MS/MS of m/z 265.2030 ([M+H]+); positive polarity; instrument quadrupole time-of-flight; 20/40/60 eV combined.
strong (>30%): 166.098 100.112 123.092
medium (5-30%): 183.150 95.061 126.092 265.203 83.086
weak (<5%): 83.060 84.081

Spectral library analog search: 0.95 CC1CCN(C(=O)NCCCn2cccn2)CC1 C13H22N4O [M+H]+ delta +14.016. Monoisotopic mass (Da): 264.1950. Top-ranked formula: C14H24N4O. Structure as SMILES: Cc1cnn(CCCNC(=O)N2CCC(C)(C)C2)c1.
